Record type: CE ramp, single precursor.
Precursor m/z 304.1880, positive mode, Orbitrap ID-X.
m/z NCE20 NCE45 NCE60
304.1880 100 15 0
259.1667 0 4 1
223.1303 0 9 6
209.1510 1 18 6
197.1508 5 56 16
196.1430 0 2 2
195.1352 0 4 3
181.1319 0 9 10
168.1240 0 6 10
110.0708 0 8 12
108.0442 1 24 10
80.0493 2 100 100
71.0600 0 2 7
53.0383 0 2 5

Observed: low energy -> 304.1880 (C14H22N7O+) base peak; high energy -> 80.0493 (C5H6N+) base peak.
What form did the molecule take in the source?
[M+H]+
What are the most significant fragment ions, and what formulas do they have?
209.1510 C9H17N6+; 197.1508 C8H17N6+; 108.0442 C6H6NO+; 80.0493 C5H6N+
Which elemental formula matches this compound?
C14H21N7O
Structure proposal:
CN(C)c1nc(CNC(=O)Cn2cccc2)nc(N(C)C)n1
